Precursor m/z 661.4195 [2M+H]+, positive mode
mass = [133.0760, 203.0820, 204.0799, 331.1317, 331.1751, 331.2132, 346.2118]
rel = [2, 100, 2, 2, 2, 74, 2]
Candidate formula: C18H26N4O2
Note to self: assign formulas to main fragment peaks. 331.2132 C18H27N4O2+; 203.0820 C11H11N2O2+
Name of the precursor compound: 5-methyl-8-(4-propylpiperazine-1-carbonyl)-2,3,4,5-tetrahydro-1H-1,5-benzodiazepin-2-one
Q: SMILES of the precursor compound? CCCN1CCN(C(=O)c2ccc3c(c2)NC(=O)CCN3C)CC1
Instrument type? Bruker timsTOF Pro 2
Energy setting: stepped 20/40/60 eV
CCS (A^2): 251.9
